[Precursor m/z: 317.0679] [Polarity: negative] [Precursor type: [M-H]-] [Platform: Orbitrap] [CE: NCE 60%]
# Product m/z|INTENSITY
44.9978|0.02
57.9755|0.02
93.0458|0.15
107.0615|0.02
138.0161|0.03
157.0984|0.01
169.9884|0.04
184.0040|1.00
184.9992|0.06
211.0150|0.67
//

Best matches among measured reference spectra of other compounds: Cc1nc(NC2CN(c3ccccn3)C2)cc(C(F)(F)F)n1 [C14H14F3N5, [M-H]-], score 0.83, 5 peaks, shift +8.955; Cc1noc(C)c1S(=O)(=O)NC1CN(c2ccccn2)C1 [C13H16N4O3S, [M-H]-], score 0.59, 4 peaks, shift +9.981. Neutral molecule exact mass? 318.0751. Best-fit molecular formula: C15H12F2N4S. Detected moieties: benzene ring, pyridine, thiazole, aryl fluoride. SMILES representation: Fc1cc(F)c2nc(NC3CN(c4ccccn4)C3)sc2c1. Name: 4,6-difluoro-N-[1-(pyridin-2-yl)azetidin-3-yl]-1,3-benzothiazol-2-amine.
